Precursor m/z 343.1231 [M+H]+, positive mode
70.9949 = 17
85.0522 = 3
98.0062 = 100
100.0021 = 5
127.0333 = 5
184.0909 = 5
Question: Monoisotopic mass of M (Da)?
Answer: 342.1150
Question: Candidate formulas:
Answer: C13H21ClF2N2O4 (+0.1 ppm), C17H18N4O2S (+2.3 ppm), C14H19F5N2S (-9.0 ppm); 79 CHNOPSFCl formulas within 10 ppm
Question: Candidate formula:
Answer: C17H18N4O2S
Question: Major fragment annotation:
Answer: 184.0909 C8H14N3S+, 127.0333 C5H7N2S+, 98.0062 C4H4NS+
Question: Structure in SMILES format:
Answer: N#Cc1ccc(OCC(=O)N2CCN(Cc3cscn3)CC2)cc1
Question: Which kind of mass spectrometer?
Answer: Bruker timsTOF Pro 2
Question: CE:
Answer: 40 eV
Question: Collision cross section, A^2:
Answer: 183.0
